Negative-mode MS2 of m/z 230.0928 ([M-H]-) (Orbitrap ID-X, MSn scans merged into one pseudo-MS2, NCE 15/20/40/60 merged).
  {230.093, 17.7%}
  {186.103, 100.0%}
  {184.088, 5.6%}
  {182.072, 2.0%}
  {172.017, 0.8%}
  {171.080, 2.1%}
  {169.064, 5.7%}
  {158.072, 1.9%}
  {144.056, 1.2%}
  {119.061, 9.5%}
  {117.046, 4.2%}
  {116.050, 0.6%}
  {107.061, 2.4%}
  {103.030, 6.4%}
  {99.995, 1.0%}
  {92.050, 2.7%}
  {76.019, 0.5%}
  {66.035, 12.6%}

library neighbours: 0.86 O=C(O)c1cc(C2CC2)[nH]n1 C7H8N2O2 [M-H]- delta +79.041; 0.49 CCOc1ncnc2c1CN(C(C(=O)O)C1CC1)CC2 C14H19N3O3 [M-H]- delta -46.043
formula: C12H13N3O2
fragments: 186.103 C11H12N3-; 184.088 C11H10N3-; 169.064 C10H7N3-; 117.046 C7H5N2-
neutral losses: CO2 (carbon dioxide) to 186.103; CH2O2 (formic acid (or H2O + CO)) to 184.088
smiles: C(=O)(O)Cn1nc(C2CC2)c2cc(C)cnc21
